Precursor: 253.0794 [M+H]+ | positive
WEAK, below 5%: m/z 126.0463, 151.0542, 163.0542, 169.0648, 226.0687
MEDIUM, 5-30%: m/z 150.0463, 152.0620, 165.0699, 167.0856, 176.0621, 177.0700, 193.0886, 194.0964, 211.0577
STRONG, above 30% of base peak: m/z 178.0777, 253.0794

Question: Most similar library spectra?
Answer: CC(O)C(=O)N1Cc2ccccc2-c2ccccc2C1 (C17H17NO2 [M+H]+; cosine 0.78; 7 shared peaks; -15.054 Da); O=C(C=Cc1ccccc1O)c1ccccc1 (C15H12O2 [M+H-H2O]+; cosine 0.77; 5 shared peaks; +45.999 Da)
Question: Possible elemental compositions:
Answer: C15H12N2S (0.0 ppm), C9H11F3N2O3 (-0.2 ppm), C7H16N4O2S2 (+2.6 ppm); 11 CHNOPSFCl formulas within 5 ppm
Question: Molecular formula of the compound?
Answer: C15H12N2S
Question: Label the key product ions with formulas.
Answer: 152.0620 C12H8+; 151.0542 C12H7+
Question: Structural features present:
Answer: benzene ring; thiazole
Question: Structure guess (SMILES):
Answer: Nc1nc(-c2ccc(-c3ccccc3)cc2)cs1
Question: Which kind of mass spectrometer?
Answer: Orbitrap ID-X, MSn scans merged into one pseudo-MS2
Question: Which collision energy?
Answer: stepped or merged NCE 20/40/45/60
